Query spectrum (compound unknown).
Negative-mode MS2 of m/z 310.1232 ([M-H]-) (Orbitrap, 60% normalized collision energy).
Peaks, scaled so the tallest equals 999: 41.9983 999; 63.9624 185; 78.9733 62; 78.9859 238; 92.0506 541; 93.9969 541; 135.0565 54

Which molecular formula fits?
C14H21N3O3S
Which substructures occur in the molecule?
amide; sulfonamide; pyridine; piperidine
Annotated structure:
Cc1ncccc1C(=O)NCC1CCN(S(C)(=O)=O)CC1
